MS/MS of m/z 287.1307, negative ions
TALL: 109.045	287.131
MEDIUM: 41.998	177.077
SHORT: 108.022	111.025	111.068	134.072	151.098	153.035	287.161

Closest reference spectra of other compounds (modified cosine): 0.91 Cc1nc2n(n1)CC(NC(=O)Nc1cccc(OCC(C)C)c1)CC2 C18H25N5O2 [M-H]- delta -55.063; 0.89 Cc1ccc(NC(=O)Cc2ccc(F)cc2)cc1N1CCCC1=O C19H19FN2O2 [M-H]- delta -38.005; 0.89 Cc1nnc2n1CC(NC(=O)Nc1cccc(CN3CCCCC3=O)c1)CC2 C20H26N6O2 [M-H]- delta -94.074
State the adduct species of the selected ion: [M-H]-
Neutral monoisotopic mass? 288.1386
Which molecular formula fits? C15H17FN4O
Write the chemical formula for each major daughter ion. 177.077 C8H9N4O-; 109.045 C7H6F-; 41.998 CNO-
Is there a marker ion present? 41.998 = cyanate
Any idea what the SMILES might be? Cc1nc2n(n1)CC(NC(=O)Cc1ccc(F)cc1)CC2
Instrument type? Orbitrap ID-X
Which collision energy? NCE 20/30/60 merged
